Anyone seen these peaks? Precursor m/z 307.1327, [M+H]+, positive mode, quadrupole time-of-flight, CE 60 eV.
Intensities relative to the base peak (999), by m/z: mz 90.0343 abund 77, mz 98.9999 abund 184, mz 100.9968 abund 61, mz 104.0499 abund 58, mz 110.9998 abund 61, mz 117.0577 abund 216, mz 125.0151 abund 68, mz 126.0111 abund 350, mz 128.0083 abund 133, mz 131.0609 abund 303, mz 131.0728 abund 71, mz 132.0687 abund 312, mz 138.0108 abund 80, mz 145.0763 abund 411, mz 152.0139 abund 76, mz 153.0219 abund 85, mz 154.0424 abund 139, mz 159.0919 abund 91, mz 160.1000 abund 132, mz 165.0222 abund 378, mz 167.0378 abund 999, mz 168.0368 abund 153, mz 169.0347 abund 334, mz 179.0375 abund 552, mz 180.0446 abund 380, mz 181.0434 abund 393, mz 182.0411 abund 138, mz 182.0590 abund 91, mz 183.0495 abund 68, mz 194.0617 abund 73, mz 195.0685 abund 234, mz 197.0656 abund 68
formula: C15H19ClN4O
smiles: CC(C)c1nnc(CN2CCN(C)c3cc(Cl)ccc32)o1
